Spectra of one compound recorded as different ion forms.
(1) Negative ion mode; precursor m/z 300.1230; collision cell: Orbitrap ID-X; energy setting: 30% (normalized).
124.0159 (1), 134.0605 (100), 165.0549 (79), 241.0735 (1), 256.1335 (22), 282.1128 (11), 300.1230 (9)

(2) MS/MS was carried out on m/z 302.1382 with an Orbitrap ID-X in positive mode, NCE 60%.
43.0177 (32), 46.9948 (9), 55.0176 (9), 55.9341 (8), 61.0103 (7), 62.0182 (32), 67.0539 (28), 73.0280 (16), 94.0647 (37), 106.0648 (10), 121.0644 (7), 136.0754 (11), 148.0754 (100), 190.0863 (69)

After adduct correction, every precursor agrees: 301.1303 from 300.1230 as [M-H]-; 301.1309 from 302.1382 as [M+H]+.
Formula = C17H19NO4
Fragments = from the [M-H]- precursor, 282.1128 C17H16NO3-, 256.1335 C16H18NO2-, 165.0549 C9H9O3-, 134.0605 C8H8NO-
Smiles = CC(=O)c1cccc(NC(=O)C2C3CCC(C3)C2C(=O)O)c1
